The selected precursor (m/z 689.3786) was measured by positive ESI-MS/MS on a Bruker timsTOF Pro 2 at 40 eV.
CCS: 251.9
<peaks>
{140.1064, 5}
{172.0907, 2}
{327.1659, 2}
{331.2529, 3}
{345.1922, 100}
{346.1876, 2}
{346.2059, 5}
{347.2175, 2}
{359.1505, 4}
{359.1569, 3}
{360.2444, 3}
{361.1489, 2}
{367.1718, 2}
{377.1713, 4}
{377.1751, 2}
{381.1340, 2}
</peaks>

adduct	[2M+H]+
formula	C18H24N4O3
fragments	345.1922 C18H25N4O3+; 140.1064 C8H14NO+
rdbe	9
groups	amide, secondary amine, benzene ring, piperidine
name	N-{4-[(3-methyl-1,2,4-oxadiazol-5-yl)methoxy]phenyl}-3-(piperidin-4-yl)propanamide
smiles	C1CC(CCC(=O)Nc2ccc(OCc3nc(C)no3)cc2)CCN1
